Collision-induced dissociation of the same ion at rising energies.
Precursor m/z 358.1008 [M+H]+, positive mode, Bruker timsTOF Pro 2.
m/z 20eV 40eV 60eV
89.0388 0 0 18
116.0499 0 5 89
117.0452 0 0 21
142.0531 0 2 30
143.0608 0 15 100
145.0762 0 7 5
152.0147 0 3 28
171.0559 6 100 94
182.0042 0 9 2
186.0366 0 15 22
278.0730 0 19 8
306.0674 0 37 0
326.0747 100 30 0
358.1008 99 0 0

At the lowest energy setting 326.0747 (C17H10F2N3O2+) is the base peak; at the highest, 143.0608 (C9H7N2+) is.
{"fragments": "326.0747 C17H10F2N3O2+; 306.0674 C17H9FN3O2+; 278.0730 C16H9FN3O+; 186.0366 C8H6F2NO2+; 152.0147 C7H3FNO2+; 143.0608 C9H7N2+; 142.0531 C9H6N2+; 89.0388 C7H5+", "formula": "C18H13F2N3O3", "smiles": "COC(=O)c1cc(NC(=O)c2ccc(-n3cccn3)cc2)c(F)cc1F", "name": "methyl 2,4-difluoro-5-[4-(1H-pyrazol-1-yl)benzamido]benzoate"}
